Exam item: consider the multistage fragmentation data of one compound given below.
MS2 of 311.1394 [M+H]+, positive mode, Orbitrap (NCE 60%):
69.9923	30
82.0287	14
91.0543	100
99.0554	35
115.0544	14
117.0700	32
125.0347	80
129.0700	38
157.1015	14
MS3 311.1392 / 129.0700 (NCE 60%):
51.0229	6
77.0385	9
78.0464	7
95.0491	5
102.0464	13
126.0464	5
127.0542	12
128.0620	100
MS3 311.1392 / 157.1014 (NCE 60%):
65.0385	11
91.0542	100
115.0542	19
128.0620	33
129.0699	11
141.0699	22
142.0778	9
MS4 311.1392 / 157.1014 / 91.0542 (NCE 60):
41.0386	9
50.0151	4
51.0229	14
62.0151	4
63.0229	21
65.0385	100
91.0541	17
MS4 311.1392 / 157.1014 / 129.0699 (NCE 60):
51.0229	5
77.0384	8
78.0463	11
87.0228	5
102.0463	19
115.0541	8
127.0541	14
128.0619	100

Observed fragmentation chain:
C18H19N2O3+, minus C8H10N2O3 gives C10H9+
C18H19N2O3+, minus C6H6N2O3 gives C12H13+, minus C5H6 gives C7H7+
C18H19N2O3+, minus C6H6N2O3 gives C12H13+, minus C2H4 gives C10H9+
1. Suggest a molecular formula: C18H18N2O3
2. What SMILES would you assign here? Cc1cc(N2C(=O)C3CCC(c4ccccc4)CC3C2=O)no1
